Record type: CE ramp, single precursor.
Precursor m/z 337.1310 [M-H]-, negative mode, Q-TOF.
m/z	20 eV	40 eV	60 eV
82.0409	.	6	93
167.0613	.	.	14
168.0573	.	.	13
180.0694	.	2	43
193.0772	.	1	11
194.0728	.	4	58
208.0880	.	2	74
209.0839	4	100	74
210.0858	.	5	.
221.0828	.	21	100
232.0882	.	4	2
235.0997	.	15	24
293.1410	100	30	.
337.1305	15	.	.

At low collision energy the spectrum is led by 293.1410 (C17H17N4O-); at high energy, 221.0828 (C13H9N4-) takes over.
FORMULA: C18H18N4O3
NAME: 3-methoxy-1-{5-phenylpyrazolo[1,5-a]pyrimidin-7-yl}pyrrolidine-3-carboxylic acid
SMILES: COC1(C(=O)O)CCN(c2cc(-c3ccccc3)nc3ccnn23)C1
